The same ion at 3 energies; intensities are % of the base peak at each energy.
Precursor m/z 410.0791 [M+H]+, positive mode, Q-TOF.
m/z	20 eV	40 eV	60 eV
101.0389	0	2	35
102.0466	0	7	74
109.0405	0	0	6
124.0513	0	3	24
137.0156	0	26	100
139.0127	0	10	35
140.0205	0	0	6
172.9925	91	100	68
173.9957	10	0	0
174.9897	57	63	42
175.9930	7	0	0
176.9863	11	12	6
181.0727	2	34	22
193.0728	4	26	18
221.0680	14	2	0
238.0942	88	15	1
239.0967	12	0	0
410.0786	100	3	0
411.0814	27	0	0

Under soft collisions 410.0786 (C17H18Cl2N5O3+) leads; under hard collisions 137.0156 (C8H6Cl+) leads.
Give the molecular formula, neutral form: C17H17Cl2N5O3. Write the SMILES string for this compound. CC(NC(=O)Cn1cnc2c1c(=O)n(C)c(=O)n2C)c1ccc(Cl)cc1Cl.
